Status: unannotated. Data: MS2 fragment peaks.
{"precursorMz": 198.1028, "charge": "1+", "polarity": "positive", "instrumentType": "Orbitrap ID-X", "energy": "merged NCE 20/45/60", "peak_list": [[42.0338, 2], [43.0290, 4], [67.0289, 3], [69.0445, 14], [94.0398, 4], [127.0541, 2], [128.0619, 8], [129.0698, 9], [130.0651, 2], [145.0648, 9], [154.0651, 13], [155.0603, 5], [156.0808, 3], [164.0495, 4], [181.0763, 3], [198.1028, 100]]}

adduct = [M+H]+
neutral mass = 197.0953
formula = C12H11N3
rdbe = 9
smiles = Nc1nccc(C=Cc2ccccc2)n1
